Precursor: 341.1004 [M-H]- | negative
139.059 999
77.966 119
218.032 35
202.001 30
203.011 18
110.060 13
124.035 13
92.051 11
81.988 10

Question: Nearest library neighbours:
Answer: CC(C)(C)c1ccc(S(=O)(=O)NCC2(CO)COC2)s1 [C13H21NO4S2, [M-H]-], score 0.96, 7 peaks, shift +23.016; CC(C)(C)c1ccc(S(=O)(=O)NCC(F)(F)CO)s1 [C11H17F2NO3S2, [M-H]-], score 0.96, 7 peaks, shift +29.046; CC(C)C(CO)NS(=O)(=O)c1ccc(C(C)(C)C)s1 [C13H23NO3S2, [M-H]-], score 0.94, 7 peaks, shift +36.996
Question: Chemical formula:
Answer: C15H22N2O3S2
Question: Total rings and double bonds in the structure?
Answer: 6
Question: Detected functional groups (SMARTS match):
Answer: sulfonamide, thiophene
Question: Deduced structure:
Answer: Cc1noc(C)c1CCNS(=O)(=O)c1ccc(C(C)(C)C)s1
Question: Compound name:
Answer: 5-tert-butyl-N-[2-(3,5-dimethyl-1,2-oxazol-4-yl)ethyl]thiophene-2-sulfonamide
Question: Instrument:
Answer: Bruker timsTOF Pro 2
Question: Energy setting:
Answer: 60 eV
Question: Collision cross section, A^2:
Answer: 182.6
